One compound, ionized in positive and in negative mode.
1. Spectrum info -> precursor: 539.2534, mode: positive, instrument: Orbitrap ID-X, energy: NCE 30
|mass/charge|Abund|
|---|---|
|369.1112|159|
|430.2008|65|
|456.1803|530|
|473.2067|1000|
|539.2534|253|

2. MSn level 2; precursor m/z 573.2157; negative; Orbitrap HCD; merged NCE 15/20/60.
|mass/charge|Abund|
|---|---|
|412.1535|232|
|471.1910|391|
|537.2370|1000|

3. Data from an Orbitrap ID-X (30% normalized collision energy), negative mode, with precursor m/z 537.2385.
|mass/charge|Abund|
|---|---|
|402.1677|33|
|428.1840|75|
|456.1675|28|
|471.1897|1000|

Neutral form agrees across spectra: 538.2461 from 539.2534 as [M+H]+; 538.2463 from 573.2157 as [M+Cl]-; 538.2458 from 537.2385 as [M-H]-.
{"formula": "C28H35ClN6O3", "fragments": "from the [M-H]- precursor, 471.1897 C23H28ClN6O3-; 428.1840 C22H27ClN5O2-", "smiles": "COc1c(Nc2ncc(Cl)c(NC3C4C=CC(C4)C3C(N)=O)n2)ccc2c1CCC(N1CCOCC1)CC2"}
